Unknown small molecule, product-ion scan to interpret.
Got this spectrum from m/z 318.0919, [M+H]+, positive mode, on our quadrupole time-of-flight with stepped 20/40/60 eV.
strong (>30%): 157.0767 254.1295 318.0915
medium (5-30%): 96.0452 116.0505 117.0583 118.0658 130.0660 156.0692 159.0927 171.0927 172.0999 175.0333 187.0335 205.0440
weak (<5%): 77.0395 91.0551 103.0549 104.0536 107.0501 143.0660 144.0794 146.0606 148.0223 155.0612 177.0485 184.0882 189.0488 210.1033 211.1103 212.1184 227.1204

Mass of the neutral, [M+H]+ basis: 318.0919 - 1.0073 = 317.0846 Da
Note: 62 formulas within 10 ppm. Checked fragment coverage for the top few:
C12H16FN3O4S +0.2 ppm, 96%
C8H21ClN5O2PS +1.3 ppm, 86%
C7H17ClFN7O2S +2.9 ppm, 90%
C15H15N3O3S +3.8 ppm, 99%
Given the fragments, C15H15N3O3S is the most plausible formula (+3.8 ppm; RDBE 10).
Formulas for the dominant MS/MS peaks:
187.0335 C10H7N2S+, loss of C5H9NO3
175.0333 C9H7N2S+, loss of C6H9NO3
159.0927 C10H11N2+, loss of C5H5NO3S
157.0767 C10H9N2+, loss of C5H7NO3S
96.0452 C5H6NO+, loss of C10H10N2O2S
Possible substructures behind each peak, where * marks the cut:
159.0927 *c1nccn1-c1ccccc1C
157.0767 *c1nccn1-c1ccccc1C
96.0452 *Cc1cc(C)on1
Correct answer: c1cnc(S(=O)(=O)Cc2cc(C)on2)n1-c1ccccc1C with formula C15H15N3O3S
